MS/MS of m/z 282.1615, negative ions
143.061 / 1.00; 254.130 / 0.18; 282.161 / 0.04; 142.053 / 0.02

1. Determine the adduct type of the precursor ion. [M-H]-
2. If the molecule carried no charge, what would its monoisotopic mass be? 283.1685
3. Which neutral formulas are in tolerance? C9H23ClFN7 (+0.1 ppm), C17H21N3O (+1.1 ppm), C16H26ClNO (-5.4 ppm); 15 CHNOPSFCl formulas within 10 ppm
4. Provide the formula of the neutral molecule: C17H21N3O
5. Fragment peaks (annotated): 254.130 C15H16N3O-, 143.061 C9H7N2-
6. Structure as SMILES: CCC1(CNC(=O)c2c[nH]c(-c3ccccc3)n2)CCC1
7. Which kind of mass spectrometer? Bruker timsTOF Pro 2
8. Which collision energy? 40 eV
9. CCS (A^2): 175.8
